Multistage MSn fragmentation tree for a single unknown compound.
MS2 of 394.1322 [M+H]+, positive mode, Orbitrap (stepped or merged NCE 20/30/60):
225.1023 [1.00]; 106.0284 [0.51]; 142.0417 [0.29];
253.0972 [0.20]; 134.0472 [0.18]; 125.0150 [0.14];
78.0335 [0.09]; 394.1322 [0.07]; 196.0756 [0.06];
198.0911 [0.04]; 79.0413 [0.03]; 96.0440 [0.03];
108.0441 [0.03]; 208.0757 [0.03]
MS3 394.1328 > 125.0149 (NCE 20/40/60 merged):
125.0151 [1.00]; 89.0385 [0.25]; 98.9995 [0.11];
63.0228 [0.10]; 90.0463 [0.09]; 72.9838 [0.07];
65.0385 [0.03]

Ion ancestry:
C22H21ClN3O2+ -(C15H15N3O2)-> C7H6Cl+
FORMULA	C22H20ClN3O2
SMILES	O=C(NC(Cc1ccccc1)C(=O)NCc1ccccc1Cl)c1cccnc1
